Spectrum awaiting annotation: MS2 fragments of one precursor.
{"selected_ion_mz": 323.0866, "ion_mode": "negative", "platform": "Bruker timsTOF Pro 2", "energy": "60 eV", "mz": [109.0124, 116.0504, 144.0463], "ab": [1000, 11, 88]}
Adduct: [M-H]-
Formula: C18H16N2O2S
Smiles: O=C(NCCSc1ccccc1)c1cc2ccccc2c(=O)[nH]1
Name: 1-oxo-N-[2-(phenylsulfanyl)ethyl]-1,2-dihydroisoquinoline-3-carboxamide
